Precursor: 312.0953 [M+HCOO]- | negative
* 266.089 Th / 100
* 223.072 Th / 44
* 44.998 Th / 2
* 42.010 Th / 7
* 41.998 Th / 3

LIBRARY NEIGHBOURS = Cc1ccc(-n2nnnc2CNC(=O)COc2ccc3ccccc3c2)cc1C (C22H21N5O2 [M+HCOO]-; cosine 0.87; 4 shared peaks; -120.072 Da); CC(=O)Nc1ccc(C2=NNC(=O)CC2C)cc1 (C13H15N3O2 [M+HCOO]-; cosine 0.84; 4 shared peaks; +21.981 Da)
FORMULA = C10H13N5O4
CLASS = Nucleosides, nucleotides, and analogues > Pyrimidine nucleosides > Pyrimidine 2,3-dideoxyribonucleosides
GROUPS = alcohol, pyrimidine
SMILES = Cc1cn(C2CC(N=[N+]=[N-])C(CO)O2)c(=O)[nH]c1=O
NAME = zidovudine [azt]
INSTRUMENT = Orbitrap ID-X
COLLISION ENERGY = NCE 15
